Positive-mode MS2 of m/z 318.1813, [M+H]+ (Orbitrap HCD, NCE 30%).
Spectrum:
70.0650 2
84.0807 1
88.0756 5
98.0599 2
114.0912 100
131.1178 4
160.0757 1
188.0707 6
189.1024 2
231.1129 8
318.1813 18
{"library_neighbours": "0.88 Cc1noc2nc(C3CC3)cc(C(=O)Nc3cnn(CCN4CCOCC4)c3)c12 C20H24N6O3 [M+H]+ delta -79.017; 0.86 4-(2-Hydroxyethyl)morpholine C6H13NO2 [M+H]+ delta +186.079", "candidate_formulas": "C8H25FN7O3P (-0.1 ppm), C17H23N3O3 (+0.3 ppm), C12H26F3N3OS (-2.7 ppm), C13H27F3NO2P (+2.8 ppm); 13 CHNOPSFCl formulas within 5 ppm", "formula": "C17H23N3O3", "smiles": "Cc1ccc(N2C(=O)CC(NCCN3CCOCC3)C2=O)cc1", "name": "1-(4-methylphenyl)-3-{[2-(4-morpholinyl)ethyl]amino}-2,5-pyrrolidinedione"}
